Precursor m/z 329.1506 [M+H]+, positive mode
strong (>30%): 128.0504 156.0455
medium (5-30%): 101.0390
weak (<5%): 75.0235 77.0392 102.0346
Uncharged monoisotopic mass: 328.1423. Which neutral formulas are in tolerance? C12H26Cl2N4O2 (+0.1 ppm), C18H20N2O4 (+3.1 ppm), C14H26ClFO5 (-6.0 ppm), C11H25FN4O2S2 (+9.2 ppm); 50 CHNOPSFCl formulas within 10 ppm. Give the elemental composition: C18H20N2O4. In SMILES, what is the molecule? c1ccc(C(=O)N2CCCC(COC)(C(=O)O)C2)c2ncccc12. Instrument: Bruker timsTOF Pro 2. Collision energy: 60 eV. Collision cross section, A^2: 171.1.
